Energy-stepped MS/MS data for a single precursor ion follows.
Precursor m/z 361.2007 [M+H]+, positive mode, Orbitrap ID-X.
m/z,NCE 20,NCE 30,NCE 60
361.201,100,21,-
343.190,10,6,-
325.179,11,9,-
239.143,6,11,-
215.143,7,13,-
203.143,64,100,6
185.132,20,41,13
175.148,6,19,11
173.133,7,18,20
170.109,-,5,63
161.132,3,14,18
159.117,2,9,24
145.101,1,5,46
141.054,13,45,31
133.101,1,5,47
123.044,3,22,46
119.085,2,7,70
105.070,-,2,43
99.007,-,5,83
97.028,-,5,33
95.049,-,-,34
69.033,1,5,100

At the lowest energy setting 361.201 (C21H29O5+) is the base peak; at the highest, 69.033 (C4H5O+) is.
Question: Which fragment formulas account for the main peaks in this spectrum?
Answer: 325.179 C21H25O3+; 239.143 C17H19O+; 215.143 C15H19O+; 203.143 C14H19O+; 185.132 C14H17+; 175.148 C13H19+; 173.133 C13H17+; 170.109 C13H14+
Question: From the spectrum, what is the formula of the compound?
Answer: C21H28O5
Question: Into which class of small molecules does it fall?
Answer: Naphthopyrans
Question: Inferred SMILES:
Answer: CC1CC(=O)C2=C(O1)OC1(C)CCC3C(C)(C)C4OC4C(=O)C3(C)C1C2
